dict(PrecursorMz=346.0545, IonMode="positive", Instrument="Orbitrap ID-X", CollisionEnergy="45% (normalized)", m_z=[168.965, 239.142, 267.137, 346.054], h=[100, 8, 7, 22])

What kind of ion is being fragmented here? [M+H]+. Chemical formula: C16H16BrN3O. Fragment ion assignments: 267.137 C16H17N3O+, 239.142 C15H17N3+, 168.965 C7H6Br+. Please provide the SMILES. Cc1nc(C)nc2c1CCC(=O)N2Cc1ccc(Br)cc1.
